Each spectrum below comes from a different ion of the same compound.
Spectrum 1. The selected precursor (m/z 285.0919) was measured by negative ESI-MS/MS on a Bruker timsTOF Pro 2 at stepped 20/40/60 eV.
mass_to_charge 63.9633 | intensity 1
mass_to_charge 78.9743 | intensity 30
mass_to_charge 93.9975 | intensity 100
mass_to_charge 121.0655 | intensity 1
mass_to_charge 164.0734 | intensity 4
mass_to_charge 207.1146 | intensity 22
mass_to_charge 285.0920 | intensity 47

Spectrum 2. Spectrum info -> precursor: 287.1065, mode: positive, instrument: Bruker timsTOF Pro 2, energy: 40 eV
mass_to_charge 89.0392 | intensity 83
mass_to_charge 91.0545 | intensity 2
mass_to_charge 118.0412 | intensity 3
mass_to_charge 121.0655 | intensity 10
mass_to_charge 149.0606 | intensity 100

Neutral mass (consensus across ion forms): 286.0992 from 285.0919 as [M-H]-, 286.0992 from 287.1065 as [M+H]+
- Formula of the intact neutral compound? C12H18N2O4S
- Fragment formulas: from the [M-H]- precursor, 207.1146 C11H15N2O2-; 93.9975 CH4NO2S-; 78.9743 HNO2S-
- SMILES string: COCc1ccc(C(=O)NCCNS(C)(=O)=O)cc1
